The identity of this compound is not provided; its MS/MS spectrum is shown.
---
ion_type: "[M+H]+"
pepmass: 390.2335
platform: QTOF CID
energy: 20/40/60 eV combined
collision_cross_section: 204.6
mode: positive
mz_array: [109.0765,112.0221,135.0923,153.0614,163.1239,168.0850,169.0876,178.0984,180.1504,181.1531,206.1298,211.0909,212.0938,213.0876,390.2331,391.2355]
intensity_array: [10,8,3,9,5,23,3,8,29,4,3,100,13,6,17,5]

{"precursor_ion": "C20H32N5OS+", "formula": "C20H31N5OS", "rdbe": "8", "smiles": "CCn1cc(C2CCN(C(=O)NCCc3csc(C(C)(C)C)n3)CC2)cn1"}
